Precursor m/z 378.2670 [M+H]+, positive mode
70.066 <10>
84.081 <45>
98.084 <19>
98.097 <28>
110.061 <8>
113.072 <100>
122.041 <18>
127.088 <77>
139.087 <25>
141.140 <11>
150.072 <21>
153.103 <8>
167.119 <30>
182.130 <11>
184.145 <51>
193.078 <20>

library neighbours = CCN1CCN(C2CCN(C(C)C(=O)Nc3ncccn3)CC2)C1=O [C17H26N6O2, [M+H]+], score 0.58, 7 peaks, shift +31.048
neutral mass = 377.2591
formula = C20H32FN5O
fragments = 184.145 C9H18N3O+, 167.119 C9H15N2O+, 127.088 C6H11N2O+, 113.072 C5H9N2O+, 84.081 C5H10N+
rdbe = 7
smiles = CC(CN1CCN(C)CC1)NC(=O)N1CCC(Nc2ccccc2F)CC1
instrument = Bruker timsTOF Pro 2
collision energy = 60 eV
ccs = 198.7
